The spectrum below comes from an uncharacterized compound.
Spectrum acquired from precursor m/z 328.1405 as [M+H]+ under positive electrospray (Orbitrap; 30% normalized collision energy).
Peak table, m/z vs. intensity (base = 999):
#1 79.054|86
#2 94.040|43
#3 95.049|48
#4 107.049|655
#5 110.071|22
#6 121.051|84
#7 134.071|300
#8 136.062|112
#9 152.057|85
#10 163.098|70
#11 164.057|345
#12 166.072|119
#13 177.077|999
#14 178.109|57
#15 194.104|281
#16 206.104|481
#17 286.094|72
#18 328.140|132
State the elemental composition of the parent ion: C16H18N5O3+
Determine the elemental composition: C16H17N5O3
Which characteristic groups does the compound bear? amide, benzene ring, pyrazole
Please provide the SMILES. c1(-c2ccnn2C(C)C)nnc(NC(=O)COc2ccccc2)o1
